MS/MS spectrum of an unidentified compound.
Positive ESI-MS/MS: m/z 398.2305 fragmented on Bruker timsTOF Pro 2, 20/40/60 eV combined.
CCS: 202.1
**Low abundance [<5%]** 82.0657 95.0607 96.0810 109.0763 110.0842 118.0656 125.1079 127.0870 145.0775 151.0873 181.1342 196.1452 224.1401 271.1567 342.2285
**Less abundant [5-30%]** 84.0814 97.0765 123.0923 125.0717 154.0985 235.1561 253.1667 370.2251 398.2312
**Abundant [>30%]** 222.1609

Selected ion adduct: [M+H]+. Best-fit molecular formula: C20H27N7O2. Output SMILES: Cc1ccc(-c2nnn(CC(=O)N3CCN(CC(=O)N4CCCC4)CC3)n2)cc1.
